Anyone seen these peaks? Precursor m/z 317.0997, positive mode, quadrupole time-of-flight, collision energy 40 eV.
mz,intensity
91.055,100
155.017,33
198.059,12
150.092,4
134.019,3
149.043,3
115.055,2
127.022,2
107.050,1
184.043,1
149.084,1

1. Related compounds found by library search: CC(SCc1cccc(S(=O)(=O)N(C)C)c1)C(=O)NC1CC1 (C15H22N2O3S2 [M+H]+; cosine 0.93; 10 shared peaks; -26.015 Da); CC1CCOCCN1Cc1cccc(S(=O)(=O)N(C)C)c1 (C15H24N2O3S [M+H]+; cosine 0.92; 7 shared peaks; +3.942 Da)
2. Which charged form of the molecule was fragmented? [M+H]+
3. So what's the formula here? C13H20N2O3S2
4. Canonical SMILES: CNC(=O)C(C)SCc1cccc(S(=O)(=O)N(C)C)c1
